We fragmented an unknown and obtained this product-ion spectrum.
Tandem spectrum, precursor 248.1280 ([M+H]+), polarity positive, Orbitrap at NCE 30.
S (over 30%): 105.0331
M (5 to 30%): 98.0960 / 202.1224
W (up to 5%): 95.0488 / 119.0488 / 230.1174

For [M+H]+ the neutral molecule weighs 248.1280 - 1.0073 = 247.1207.
Candidate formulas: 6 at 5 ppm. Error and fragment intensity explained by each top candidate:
C14H17NO3 -0.5 ppm, 100%
C9H18ClN5O +3.0 ppm, 7%
C7H17N7OS -3.3 ppm, 7%
The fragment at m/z 202.1224 argues against C9H18ClN5O, since only C14H17NO3 gives a fit, namely C13H16NO+.
C14H17NO3 was retained as the molecular formula: -0.5 ppm, RDBE 7, best fragment agreement.
Key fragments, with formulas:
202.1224 C13H16NO+, loss of formic acid (or H2O + CO) (CH2O2)
105.0331 C7H5O+, loss of C7H13NO2; benzoyl
98.0960 C6H12N+, loss of C8H6O3
Record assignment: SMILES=O=C(O)C1(C)CCCN(C(=O)c2ccccc2)C1; formula=C14H17NO3
